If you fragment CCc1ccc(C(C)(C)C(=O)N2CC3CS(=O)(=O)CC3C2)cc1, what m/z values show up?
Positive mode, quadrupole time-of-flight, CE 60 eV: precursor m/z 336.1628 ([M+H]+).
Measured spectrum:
119.086 999 C9H11+
91.054 514 C7H7+
147.117 277 C11H15+
79.054 134 C6H7+
117.070 118 C9H9+
107.086 51 C8H11+
104.062 49 C8H8+
